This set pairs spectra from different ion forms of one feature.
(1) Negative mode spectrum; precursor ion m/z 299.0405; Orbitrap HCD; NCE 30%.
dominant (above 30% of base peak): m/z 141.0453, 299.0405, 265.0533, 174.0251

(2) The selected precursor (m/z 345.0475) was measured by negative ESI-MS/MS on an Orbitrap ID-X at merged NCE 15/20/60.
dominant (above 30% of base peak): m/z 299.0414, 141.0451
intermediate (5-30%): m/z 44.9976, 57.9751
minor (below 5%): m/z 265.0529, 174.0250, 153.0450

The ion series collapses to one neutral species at 300.0478 from 299.0405 as [M-H]-, 300.0493 from 345.0475 as [M+HCOO]-.
Top-ranked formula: C16H13ClN2S. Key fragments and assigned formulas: from the [M+HCOO]- precursor, 299.0414 C16H12ClN2S-, 57.9751 CNS-. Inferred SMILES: NC(=S)c1cn(Cc2ccc(Cl)cc2)c2ccccc12. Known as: 1-(4-chlorobenzyl)-1H-indole-3-carbothioamide.
